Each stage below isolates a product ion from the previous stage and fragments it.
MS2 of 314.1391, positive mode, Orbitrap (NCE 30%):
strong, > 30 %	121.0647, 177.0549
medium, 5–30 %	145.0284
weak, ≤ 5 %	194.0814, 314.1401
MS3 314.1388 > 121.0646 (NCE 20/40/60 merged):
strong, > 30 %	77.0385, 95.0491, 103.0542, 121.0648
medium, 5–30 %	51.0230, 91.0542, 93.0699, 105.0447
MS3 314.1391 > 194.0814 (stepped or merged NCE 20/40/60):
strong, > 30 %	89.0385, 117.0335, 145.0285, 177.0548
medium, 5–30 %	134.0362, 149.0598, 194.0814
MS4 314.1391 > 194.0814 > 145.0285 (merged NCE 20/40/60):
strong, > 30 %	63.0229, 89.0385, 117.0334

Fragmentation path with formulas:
C18H20NO4+ -(C10H11NO3)-> C8H9O+
C18H20NO4+ -(C8H8O)-> C10H12NO3+ -(CH7NO)-> C9H5O2+
Adduct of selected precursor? [M+H]+. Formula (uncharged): C18H19NO4. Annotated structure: COc1cc(C=CC(=O)NCCc2ccc(O)cc2)ccc1O. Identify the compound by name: N-trans-Feruloyltyramine. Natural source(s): Piper nigrum, Tinospora crispa and 69 more.
